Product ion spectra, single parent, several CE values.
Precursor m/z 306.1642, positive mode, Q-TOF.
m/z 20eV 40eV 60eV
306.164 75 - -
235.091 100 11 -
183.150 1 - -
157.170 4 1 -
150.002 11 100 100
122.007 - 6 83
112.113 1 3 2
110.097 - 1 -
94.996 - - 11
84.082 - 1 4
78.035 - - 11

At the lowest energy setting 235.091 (C12H15N2OS+) is the base peak; at the highest, 150.002 (C7H4NOS+) is.
What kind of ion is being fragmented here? [M+H]+
Assign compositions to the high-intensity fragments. 235.091 C12H15N2OS+, 150.002 C7H4NOS+, 122.007 C6H4NS+, 78.035 C5H4N+
Deduce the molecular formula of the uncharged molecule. C16H23N3OS
Propose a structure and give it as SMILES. CCN(CCCN1CCCC1)C(=O)c1cc2[nH]ccc2s1
